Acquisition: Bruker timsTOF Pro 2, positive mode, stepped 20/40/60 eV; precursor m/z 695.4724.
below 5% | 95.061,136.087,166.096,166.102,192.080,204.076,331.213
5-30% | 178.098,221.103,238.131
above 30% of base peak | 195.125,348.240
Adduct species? [2M+H]+
Best-fit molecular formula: C18H29N5O2
What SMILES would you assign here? CC1(C)CCCC(NC(=O)N2CC(C(N)=O)C(c3cnn(C)c3)C2)C1
